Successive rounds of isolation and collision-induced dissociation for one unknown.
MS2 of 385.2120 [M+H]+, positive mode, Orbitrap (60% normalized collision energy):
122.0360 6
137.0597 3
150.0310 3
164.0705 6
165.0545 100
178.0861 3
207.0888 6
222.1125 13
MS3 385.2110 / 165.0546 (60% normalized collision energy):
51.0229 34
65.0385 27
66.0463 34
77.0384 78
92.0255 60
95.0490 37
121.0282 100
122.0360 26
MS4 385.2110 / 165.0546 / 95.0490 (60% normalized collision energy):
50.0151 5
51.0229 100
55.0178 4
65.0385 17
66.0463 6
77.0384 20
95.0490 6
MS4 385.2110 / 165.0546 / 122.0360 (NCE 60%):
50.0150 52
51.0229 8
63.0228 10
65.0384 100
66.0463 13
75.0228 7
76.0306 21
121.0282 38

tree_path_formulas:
C22H29N2O4+, minus C13H20N2O gives C9H9O3+, minus C3H2O2 gives C6H7O+
C22H29N2O4+, minus C13H20N2O gives C9H9O3+, minus C2H3O gives C7H6O2+
{"formula": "C22H28N2O4", "smiles": "COc1cccc(C(=O)NCCCN2CCOC(c3ccccc3)C2)c1OC"}
